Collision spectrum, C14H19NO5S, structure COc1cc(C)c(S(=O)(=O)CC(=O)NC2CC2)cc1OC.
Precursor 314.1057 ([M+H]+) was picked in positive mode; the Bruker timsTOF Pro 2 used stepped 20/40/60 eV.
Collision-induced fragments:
strong (>30%): 137.060 [C8H9O2+] 152.083 [C9H12O2+]
medium (5-30%): 91.055 [C7H7+] 109.065 [C7H9O+] 136.052 [C8H8O2+] 151.076 [C9H11O2+] 165.091
